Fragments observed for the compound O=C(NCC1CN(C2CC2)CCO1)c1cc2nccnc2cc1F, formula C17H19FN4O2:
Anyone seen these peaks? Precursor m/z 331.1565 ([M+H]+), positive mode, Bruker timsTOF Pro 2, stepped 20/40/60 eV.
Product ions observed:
above 30% of base peak: 140.1077 / 175.0309 / 331.1569
5-30%: 120.0248 / 147.0358
below 5%: 84.0805 / 94.0657 / 112.1121
